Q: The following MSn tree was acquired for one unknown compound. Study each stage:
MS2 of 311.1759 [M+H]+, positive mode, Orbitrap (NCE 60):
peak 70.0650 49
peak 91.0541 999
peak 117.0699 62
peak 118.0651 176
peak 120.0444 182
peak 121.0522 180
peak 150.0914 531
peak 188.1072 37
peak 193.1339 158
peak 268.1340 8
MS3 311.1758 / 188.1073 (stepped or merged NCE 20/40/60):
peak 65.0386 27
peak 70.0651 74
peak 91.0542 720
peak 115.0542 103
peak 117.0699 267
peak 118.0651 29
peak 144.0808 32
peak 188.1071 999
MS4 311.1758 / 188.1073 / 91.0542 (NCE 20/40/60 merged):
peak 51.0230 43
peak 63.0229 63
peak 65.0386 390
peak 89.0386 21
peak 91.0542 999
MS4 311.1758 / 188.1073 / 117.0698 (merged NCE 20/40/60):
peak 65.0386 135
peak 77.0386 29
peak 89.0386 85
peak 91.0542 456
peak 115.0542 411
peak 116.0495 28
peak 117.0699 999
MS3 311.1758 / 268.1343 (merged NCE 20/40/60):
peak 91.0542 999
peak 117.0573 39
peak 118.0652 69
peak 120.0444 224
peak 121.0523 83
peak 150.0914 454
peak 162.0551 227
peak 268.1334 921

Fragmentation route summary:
C19H23N2O2+, minus C7H9NO gives C12H14NO+, minus C5H7NO gives C7H7+
C19H23N2O2+, minus C7H9NO gives C12H14NO+, minus C3H5NO gives C9H9+
C19H23N2O2+, minus C2H5N gives C17H18NO2+
Q: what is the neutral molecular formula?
C19H22N2O2
Report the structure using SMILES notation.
c1cccc(CC(=O)N2CCN(c3ccccc3OC)CC2)c1
Substance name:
PTGR2-IN-1
